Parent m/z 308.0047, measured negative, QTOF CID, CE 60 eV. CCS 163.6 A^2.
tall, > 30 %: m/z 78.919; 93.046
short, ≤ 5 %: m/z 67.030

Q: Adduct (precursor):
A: [M-H]-
Q: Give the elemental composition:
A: C12H12BrN3O2
Q: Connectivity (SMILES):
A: N(CCc1ccnnc1)C(=O)c1oc(Br)cc1C
